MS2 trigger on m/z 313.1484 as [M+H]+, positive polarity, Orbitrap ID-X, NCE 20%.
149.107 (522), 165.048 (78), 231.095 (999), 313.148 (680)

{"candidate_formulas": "C11H19F3N4O3 (+0.6 ppm), C17H20N4S (+0.8 ppm), C12H23F2N2O3P (-1.0 ppm), C13H23ClF2N2O2 (-1.6 ppm), C14H21FN4OS (-2.8 ppm); 15 CHNOPSFCl formulas within 5 ppm", "formula": "C17H20N4S", "fragments": "231.095 C13H15N2S+, 165.048 C8H9N2S+, 149.107 C9H13N2+", "smiles": "Cc1cccc2sc(N3CCCCC3c3cnn(C)c3)nc12"}
